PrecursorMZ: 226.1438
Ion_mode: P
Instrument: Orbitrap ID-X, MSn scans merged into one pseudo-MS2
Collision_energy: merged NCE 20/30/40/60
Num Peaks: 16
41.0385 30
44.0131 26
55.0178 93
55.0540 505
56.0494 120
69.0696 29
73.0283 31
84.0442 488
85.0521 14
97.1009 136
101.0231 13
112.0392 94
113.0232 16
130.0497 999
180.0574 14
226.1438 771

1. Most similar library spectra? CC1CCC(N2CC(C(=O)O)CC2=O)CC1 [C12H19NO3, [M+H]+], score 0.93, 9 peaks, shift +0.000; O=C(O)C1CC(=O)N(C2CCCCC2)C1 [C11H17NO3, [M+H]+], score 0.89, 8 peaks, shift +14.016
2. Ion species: [M+H]+
3. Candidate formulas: C12H19NO3 (+0.1 ppm), C10H21F2NS (+1.1 ppm), C7H20ClN5O (+3.9 ppm), C6H20N5O2P (+4.7 ppm), C9H20FNO4 (-4.9 ppm)
4. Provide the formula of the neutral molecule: C12H19NO3
5. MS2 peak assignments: 130.0497 C5H8NO3+; 112.0392 C5H6NO2+; 97.1009 C7H13+; 84.0442 C4H6NO+; 73.0283 C3H5O2+; 56.0494 C3H6N+; 55.0540 C4H7+; 55.0178 C3H3O+
6. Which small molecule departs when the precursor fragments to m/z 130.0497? C7H12
7. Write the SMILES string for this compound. C1(C(=O)O)CC(=O)N(C2CCCCCC2)C1
